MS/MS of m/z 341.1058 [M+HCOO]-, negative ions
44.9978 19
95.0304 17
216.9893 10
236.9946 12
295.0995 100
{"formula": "C16H13FN4O", "neutral_losses": "CH2O2 (formic acid from the adduct) to 295.0995", "smiles": "c1cc(F)ccc1C(=O)Nc1cccc(-c2ncn(C)n2)c1", "instrument": "Orbitrap ID-X", "collision_energy": "stepped or merged NCE 20/30/60"}
